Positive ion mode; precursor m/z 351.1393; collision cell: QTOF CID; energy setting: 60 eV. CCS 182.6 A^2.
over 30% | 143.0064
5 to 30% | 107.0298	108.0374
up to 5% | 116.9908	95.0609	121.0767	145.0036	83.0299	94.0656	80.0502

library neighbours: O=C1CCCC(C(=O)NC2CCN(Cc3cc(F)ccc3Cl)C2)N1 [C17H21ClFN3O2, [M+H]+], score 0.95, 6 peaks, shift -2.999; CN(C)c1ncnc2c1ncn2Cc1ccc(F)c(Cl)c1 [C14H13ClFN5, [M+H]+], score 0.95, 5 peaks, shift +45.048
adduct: [M+H]+
neutral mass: 350.1310
formula: C17H20ClFN4O
fragments: 143.0064 C7H5ClF+, 108.0374 C7H5F+, 107.0298 C7H4F+
smiles: C1(c2cnn(C)c2)CN(Cc2ccc(Cl)cc2F)CC1C(=O)NC
name: (3R,4S)-1-[(4-chloro-2-fluorophenyl)methyl]-N-methyl-4-(1-methyl-1H-pyrazol-4-yl)pyrrolidine-3-carboxamide
